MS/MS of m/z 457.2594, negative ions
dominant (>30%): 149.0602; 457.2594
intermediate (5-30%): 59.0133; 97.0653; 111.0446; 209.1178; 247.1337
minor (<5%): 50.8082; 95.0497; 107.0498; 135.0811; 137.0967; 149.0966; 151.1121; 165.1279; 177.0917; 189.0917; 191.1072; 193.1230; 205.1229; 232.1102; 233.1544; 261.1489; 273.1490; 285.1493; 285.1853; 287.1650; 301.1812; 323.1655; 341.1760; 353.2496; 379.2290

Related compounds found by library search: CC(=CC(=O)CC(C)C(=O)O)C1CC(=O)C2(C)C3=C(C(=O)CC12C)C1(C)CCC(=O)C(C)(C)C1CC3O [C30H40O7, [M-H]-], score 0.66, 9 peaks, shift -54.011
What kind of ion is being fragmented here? [M-H]-
Give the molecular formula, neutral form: C27H38O6
Fragment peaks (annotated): 287.1650 C18H23O3-; 247.1337 C15H19O3-; 209.1178 C12H17O3-; 149.0602 C9H9O2-; 111.0446 C6H7O2-; 107.0498 C7H7O-; 97.0653 C6H9O-; 59.0133 C2H3O2-
Anyone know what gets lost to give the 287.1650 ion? C9H14O3
Number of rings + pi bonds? 9
Compound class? Prenol lipids
State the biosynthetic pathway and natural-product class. Terpenoids; Triterpenoids; Lanostane, Tirucallane and Euphane triterpenoids
Any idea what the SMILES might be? CC(CCC(=O)O)C1CC(=O)C2(C)C3=C(C(=O)CC12C)C1(C)CCC(=O)C(C)(C)C1CC3O
Best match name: lucidenic acid A
Which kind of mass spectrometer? Orbitrap ID-X
Energy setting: stepped or merged NCE 20/60
